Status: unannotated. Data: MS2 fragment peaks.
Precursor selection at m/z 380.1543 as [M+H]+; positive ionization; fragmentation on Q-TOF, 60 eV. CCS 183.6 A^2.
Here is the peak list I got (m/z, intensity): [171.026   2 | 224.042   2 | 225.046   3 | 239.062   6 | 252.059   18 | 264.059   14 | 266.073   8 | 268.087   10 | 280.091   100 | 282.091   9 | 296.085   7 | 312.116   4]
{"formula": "C20H21N5OS", "name": "2-(methoxymethyl)-N-methyl-5-phenyl-N-[2-(1H-pyrazol-1-yl)ethyl]thieno[2,3-d]pyrimidin-4-amine", "smiles": "COCc1nc(N(C)CCn2cccn2)c2c(-c3ccccc3)csc2n1"}
